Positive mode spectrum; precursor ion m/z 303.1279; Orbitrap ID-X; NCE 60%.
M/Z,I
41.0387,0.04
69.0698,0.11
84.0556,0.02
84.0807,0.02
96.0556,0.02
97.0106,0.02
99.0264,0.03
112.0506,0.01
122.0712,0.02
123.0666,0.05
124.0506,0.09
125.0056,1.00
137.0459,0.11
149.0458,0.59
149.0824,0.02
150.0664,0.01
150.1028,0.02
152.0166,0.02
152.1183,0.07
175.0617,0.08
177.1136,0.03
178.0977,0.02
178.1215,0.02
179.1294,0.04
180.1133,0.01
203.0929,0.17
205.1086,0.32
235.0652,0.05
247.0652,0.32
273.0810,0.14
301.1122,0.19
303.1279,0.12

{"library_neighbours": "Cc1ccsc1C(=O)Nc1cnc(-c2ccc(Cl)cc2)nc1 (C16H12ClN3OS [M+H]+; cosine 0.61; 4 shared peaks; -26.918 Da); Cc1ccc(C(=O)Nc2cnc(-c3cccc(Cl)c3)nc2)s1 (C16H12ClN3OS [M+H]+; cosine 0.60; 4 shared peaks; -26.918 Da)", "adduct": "[M+H]+", "formula": "C15H18N4OS", "fragments": "273.0810 C13H13N4OS+, 247.0652 C11H11N4OS+, 205.1086 C10H13N4O+, 203.0929 C10H11N4O+, 149.0458 C6H5N4O+, 137.0459 C5H5N4O+, 125.0056 C6H5OS+, 69.0698 C5H9+", "smiles": "Cc1ccsc1C(=O)Nc1cnc(N2CCCCC2)nc1", "name": "3-METHYL-N-[2-(PIPERIDIN-1-YL)PYRIMIDIN-5-YL]THIOPHENE-2-CARBOXAMIDE"}
